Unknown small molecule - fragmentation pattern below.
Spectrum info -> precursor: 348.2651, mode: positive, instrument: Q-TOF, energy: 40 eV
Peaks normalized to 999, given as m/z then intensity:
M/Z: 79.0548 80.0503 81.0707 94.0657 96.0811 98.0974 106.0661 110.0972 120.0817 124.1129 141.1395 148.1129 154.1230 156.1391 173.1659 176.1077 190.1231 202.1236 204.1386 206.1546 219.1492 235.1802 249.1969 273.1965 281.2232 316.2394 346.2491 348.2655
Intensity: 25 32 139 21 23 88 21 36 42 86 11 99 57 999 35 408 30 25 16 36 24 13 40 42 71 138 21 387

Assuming [M+H]+, subtracting the adduct gives 348.2651 - 1.0073 = 347.2578 Da for the neutral.
Candidate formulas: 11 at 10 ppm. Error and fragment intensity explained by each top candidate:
C20H33N3O2 +1.6 ppm, 100%
C17H34FN3O3 -1.7 ppm, 64%
C18H38NO3P -3.2 ppm, 65%
C13H30FN9O +6.0 ppm, 74%
Most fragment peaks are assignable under C20H33N3O2, so it is kept (+1.6 ppm, RDBE 6).
Candidate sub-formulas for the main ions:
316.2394 C19H30N3O+, loss of methanol (CH4O)
176.1077 C11H14NO+, loss of C9H20N2O
156.1391 C9H18NO+, loss of C11H16N2O
148.1129 C10H14N+, loss of C10H20N2O2
81.0707 C6H9+, loss of C14H25N3O2
Fragmentation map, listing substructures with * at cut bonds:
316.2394 *CCN1CCC(CNC(=O)C2CCC(n3cccc3)CC2)CC1
176.1077 *C(=O)C1CCC(n2cccc2)CC1
156.1391 *CC1CCN(CCOC)CC1
148.1129 *C1CCC(n2cccc2)CC1
Result: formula C20H33N3O2, SMILES COCCN1CCC(CNC(=O)C2CCC(n3cccc3)CC2)CC1
